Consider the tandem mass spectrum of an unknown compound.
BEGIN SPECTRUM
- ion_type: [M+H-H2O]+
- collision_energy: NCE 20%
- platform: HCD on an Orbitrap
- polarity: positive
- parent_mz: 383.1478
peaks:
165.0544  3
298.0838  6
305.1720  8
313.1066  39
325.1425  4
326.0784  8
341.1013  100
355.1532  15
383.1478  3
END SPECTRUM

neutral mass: 400.1522
precursor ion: C22H23O6+
fragments: 355.1532 C21H23O5+, 341.1013 C19H17O6+, 326.0784 C18H14O6+, 325.1425 C20H21O4+, 313.1066 C18H17O5+, 298.0838 C17H14O5+, 165.0544 C9H9O3+
neutral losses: CO (carbon monoxide) to 355.1532
formula: C22H24O7
rdbe: 11
class: Tannins
np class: Shikimates and Phenylpropanoids; Lignans; Dibenzocyclooctadienes lignans
groups: ketone, alcohol, methoxy, benzene ring
smiles: COC1=C(OC)C(=O)C23C(=C1)CC(C)C2(C)C(O)c1cc2c(c(OC)c13)OCO2
name: Heteroclitin G
main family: Schisandraceae
